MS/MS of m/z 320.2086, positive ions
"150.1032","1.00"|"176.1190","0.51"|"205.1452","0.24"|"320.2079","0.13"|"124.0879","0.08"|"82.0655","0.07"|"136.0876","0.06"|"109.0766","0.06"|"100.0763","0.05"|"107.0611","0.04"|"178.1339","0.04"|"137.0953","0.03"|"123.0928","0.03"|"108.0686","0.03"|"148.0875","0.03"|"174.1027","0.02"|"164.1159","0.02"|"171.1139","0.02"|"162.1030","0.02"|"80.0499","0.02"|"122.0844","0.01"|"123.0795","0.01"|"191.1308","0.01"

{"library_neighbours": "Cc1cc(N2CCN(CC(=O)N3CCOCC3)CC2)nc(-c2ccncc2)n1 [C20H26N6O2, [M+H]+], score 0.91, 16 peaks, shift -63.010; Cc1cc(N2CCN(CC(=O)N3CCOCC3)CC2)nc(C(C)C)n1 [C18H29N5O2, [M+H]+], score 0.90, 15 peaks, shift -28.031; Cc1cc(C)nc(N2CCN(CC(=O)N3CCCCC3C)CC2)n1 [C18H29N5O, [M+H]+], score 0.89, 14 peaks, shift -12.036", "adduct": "[M+H]+", "formula": "C16H25N5O2", "diagnostic_ions": "100.0763 = methylene-morpholinium", "smiles": "Cc1cc(N2CCN(CC(=O)N3CCOCC3)CC2)nc(C)n1", "instrument": "Bruker timsTOF Pro 2", "collision_energy": "40 eV", "ccs": "185.9"}
